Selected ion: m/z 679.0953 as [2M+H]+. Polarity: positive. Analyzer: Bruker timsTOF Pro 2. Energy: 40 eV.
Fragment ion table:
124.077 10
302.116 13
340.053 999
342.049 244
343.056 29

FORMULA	C14H14ClN3O3S
SMILES	N#Cc1c(Cl)cccc1S(=O)(=O)N1CCCC2C(=O)NCC21
